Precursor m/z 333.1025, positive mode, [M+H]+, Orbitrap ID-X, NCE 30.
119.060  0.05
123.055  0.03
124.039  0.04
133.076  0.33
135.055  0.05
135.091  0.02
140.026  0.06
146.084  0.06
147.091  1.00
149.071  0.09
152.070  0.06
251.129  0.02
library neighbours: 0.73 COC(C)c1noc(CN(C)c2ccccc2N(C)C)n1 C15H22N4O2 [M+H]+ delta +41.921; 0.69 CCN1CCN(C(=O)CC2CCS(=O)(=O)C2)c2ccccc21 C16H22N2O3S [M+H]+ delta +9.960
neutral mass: 332.0943
formula: C15H16N4O3S
precursor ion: C15H17N4O3S+
groups: amide, aniline nitrogen, sulfonamide, benzene ring, pyridine
smiles: CN1c2ccccc2N(CCNC(=O)c2ccccn2)S1(=O)=O
